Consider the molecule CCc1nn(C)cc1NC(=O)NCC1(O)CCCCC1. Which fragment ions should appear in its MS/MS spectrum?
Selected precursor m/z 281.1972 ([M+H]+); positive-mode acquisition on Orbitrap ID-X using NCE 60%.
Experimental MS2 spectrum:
56.0493 <75> 67.0540 <116> 69.0445 <133> 81.0445 <73> 82.0649 <49> 83.0602 <53> 95.0602 <74> 95.0854 <219> 109.0759 <94> 124.0505 <335> 137.0585 <48> 152.0819 <999>
